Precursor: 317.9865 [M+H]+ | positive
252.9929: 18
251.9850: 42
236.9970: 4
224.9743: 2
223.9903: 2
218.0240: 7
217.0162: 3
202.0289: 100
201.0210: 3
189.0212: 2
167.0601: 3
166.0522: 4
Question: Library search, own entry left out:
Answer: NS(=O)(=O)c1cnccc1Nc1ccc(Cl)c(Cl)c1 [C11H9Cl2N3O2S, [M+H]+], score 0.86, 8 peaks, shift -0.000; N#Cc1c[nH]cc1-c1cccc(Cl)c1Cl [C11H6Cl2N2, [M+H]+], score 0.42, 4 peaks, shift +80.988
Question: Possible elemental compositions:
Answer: C11H9Cl2N3O2S (-0.1 ppm), C10H9ClN3O3PS (+0.5 ppm), C11H6Cl2F5N (-1.6 ppm), C9H11Cl2FNO4P (+1.7 ppm), C15H5F2NOS2 (+3.7 ppm); 29 CHNOPSFCl formulas within 5 ppm
Question: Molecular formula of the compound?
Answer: C11H9Cl2N3O2S
Question: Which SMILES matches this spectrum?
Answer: NS(=O)(=O)c1cccnc1Nc1cccc(Cl)c1Cl
Question: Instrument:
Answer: Orbitrap ID-X
Question: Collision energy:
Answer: NCE 60%
